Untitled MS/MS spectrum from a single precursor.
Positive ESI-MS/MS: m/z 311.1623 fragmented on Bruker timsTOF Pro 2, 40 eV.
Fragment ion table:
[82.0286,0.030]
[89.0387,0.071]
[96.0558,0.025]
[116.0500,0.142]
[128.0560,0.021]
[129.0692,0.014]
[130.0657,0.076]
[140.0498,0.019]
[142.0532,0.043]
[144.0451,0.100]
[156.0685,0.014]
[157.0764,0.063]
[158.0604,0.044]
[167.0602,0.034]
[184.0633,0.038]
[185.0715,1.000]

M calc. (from [M+H]+): 311.1623 - 1.0073 = 310.1550 Da
Formula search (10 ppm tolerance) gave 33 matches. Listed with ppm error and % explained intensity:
C13H19FN6O2 -1.1 ppm, 39%
C8H20ClFN10 +1.7 ppm, 79%
C16H18N6O +2.6 ppm, 100%
C11H18F4N6 +6.8 ppm, 74%
Final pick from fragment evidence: C16H18N6O, at +2.6 ppm, RDBE 11.
Interpretation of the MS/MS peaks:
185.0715 C11H9N2O+, loss of C5H10N4
167.0602 C11H7N2+, loss of C5H12N4O
157.0764 C10H9N2+, loss of C6H10N4O
142.0532 C9H6N2+, loss of C7H13N4O
Portions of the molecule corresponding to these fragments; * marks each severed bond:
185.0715 *C(=O)c1cc(C)n(-c2ccccc2)n1
157.0764 *c1cc(C)n(-c2ccccc2)n1
142.0532 *c1cc(*)n(-c2ccccc2)n1
The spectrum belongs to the C16H18N6O compound Cc1cc(C(=O)N(C)Cc2ncnn2C)nn1-c1ccccc1.
